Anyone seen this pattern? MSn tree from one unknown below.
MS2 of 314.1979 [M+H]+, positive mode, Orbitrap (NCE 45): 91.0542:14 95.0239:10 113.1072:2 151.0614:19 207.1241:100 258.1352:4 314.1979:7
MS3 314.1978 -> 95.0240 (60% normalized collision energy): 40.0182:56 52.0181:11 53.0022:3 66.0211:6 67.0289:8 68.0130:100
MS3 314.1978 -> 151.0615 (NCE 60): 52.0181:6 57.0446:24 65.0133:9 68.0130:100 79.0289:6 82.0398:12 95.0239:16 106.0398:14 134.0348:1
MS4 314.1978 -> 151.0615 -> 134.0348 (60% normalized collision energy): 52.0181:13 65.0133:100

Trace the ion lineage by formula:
C17H24N5O+ -(C11H17N)-> C6H7N4O+ -(H3N)-> C6H4N3O+
{"formula": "C17H23N5O", "smiles": "CCCCN(C)c1ncc(C(=O)NCc2ccccc2)c(N)n1", "name": "4-AMINO-N-BENZYL-2-[BUTYL(METHYL)AMINO]PYRIMIDINE-5-CARBOXAMIDE"}
